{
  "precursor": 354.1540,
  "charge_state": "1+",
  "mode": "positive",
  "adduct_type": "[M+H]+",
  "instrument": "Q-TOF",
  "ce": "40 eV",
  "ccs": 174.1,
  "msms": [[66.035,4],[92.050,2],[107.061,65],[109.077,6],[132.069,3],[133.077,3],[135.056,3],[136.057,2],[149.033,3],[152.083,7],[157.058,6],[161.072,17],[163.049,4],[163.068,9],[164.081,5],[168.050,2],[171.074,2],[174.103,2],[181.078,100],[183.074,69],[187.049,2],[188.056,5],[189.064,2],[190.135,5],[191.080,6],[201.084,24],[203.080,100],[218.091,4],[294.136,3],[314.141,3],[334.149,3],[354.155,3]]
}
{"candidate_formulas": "C16H18F3N5O (+1.1 ppm), C13H20ClN9O (-3.4 ppm), C10H23N7O5S (-4.0 ppm), C14H20FN7OS (+9.4 ppm); 55 CHNOPSFCl formulas within 10 ppm", "formula": "C16H18F3N5O", "rdbe": "9", "smiles": "N1(C(=O)c2cc(C)nc(C)n2)CCCC(c2ncc(C(F)(F)F)[nH]2)C1"}
